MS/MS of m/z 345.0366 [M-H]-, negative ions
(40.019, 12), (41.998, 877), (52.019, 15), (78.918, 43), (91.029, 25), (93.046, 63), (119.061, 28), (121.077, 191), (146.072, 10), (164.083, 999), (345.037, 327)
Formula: C15H15BrN4O
Precursor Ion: C15H14BrN4O-
Fragments: 164.083 C8H10N3O-; 121.077 C7H9N2-; 41.998 CNO-
Diagnostic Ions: 78.918 = bromide; 41.998 = cyanate
Rdbe: 10
Smiles: O=C(NN=Cc1ccc(Br)cc1)c1n[nH]c2c1CCCC2
Instrument: Orbitrap ID-X, MSn scans merged into one pseudo-MS2
Collision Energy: merged NCE 20/30/40/60
